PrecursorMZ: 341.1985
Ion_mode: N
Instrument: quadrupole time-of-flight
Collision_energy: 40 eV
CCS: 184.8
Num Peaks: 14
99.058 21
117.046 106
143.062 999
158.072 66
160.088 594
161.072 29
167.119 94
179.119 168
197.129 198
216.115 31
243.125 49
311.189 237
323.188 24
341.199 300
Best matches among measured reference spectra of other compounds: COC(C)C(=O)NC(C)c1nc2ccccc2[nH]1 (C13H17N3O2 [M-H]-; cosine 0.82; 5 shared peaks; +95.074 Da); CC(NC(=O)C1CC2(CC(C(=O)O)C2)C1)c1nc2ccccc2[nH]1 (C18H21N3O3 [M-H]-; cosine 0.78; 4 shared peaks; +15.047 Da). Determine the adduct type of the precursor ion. [M-H]-. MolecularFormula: C19H26N4O2. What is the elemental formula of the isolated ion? C19H25N4O2-. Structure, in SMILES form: C(=O)(NC(C)c1nc2ccccc2[nH]1)C1COCCN1C1CCCC1.
